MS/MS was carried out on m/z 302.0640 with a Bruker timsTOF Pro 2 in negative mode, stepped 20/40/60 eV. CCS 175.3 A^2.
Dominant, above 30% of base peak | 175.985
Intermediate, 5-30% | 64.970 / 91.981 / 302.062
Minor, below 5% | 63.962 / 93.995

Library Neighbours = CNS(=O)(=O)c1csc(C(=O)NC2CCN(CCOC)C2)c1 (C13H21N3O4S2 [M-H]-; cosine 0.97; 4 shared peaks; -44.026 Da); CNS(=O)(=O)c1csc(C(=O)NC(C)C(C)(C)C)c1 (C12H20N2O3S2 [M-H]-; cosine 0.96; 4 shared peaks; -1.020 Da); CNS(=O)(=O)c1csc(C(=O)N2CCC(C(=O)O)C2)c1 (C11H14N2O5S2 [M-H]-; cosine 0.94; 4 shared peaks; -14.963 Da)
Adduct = [M-H]-
Formula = C11H17N3O3S2
Precursor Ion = C11H16N3O3S2-
Rdbe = 5
Smiles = CNS(=O)(=O)c1csc(C(=O)N2CCCC2CN)c1
